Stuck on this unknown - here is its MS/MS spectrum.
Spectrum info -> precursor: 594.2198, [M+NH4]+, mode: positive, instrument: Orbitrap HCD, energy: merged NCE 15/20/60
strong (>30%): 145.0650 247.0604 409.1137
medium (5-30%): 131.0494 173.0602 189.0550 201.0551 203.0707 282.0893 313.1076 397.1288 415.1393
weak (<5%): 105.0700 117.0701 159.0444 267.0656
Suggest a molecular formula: C28H32O13. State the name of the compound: (-)-beta-Peltatin-5-o-beta-D-glucopyranoside. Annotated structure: C1(c2cc(OC)c(OC)c(OC)c2)c2cc3c(c(OC4OC(CO)C(O)C(O)C4O)c2CC2COC(=O)C21)OCO3.
